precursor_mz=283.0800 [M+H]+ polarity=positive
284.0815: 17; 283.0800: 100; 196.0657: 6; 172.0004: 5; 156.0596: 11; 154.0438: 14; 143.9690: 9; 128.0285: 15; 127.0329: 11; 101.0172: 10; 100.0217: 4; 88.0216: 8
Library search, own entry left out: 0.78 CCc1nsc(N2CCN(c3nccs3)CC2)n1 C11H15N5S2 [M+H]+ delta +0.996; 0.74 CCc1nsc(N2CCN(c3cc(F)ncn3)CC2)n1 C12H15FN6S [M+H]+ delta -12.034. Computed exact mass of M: 282.0721. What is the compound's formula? C10H14N6S2. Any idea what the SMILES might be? CCc1nsc(N2CCN(c3ncns3)CC2)n1. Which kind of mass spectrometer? Bruker timsTOF Pro 2. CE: stepped 20/40/60 eV. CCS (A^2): 164.0.
